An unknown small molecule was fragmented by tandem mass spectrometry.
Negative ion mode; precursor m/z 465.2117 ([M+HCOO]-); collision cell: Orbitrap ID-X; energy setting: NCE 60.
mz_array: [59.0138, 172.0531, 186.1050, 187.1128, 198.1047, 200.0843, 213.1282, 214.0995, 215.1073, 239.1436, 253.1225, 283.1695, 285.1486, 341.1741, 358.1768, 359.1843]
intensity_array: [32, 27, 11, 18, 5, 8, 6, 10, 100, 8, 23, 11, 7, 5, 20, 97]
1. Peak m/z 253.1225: C17H17O2-
2. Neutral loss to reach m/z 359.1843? C3H6O4
3. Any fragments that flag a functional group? 59.0138 = acetate or sugar cross-ring ion
4. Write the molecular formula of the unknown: C23H32O7
5. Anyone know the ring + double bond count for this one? 8
6. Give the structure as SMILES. COC(=O)C1(C)CCC(O)C2(C)c3cc(O)c(C(C)C)cc3C(O)C(OC(C)=O)C12
